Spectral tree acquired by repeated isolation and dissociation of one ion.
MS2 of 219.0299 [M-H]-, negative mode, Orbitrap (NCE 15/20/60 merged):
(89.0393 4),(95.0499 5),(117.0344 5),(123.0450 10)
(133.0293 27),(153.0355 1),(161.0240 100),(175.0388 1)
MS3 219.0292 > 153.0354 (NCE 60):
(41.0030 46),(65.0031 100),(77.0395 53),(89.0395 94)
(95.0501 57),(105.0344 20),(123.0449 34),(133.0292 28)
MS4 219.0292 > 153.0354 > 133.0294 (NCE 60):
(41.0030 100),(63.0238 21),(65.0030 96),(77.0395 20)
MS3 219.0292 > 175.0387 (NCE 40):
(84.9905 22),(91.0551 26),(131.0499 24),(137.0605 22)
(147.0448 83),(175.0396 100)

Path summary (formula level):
C11H7O5- -(CO2)-> C10H7O3-
Q: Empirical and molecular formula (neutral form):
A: C11H8O5
Q: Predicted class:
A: Phenylpropanoids and polyketides > Coumarins and derivatives
Q: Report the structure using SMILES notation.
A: O=C(O)COc1ccc2ccc(=O)oc2c1
